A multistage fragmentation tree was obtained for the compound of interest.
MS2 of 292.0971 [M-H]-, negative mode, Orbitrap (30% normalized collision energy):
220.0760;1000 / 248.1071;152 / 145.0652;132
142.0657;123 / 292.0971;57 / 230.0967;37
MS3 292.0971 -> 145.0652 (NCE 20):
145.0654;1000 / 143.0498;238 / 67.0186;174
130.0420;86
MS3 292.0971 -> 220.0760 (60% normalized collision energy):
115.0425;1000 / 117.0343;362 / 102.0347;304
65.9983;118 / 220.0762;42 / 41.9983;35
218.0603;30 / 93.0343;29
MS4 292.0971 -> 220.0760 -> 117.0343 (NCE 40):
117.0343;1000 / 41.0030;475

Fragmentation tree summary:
C18H14NO3- -(C3H4O2)-> C15H10NO-
Q: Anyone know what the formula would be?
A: C18H15NO3
Q: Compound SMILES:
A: O=C(O)CCc1nc(-c2ccccc2)c(-c2ccccc2)o1
Q: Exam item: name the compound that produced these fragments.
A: oxaprozin
